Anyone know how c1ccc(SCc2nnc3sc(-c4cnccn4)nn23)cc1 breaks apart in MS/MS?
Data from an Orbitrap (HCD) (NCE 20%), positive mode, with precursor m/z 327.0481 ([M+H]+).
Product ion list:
over 30%: 217.0292	327.0483. 5 to 30%: 83.9901	218.0372.
